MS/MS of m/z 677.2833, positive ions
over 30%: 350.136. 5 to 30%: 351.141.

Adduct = [2M+Na]+
Formula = C19H21NO4
Rdbe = 10
Instrument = Bruker timsTOF Pro 2
Collision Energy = 40 eV
Ccs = 253.6
